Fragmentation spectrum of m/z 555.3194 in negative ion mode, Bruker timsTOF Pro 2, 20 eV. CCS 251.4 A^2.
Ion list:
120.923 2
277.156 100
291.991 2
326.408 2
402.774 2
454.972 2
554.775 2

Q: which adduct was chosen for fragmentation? [2M-H]-. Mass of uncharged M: 278.1630. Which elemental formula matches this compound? C15H22N2O3.
